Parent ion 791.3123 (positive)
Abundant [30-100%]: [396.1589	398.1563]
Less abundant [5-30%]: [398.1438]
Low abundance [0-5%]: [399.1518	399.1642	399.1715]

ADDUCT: [2M+H]+
FORMULA: C21H22ClN5O
FRAGMENTS: 396.1589 C21H23ClN5O+
INSTRUMENT: Bruker timsTOF Pro 2
COLLISION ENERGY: 20 eV
